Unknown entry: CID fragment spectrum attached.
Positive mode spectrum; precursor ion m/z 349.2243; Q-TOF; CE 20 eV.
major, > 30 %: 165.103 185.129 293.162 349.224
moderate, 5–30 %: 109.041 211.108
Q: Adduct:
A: [M+H]+
Q: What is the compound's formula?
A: C18H28N4O3
Q: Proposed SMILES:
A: C1CN(C(=O)c2cn(C(C)(C)C)nc2C)CC2C1OCCN2C(C)=O
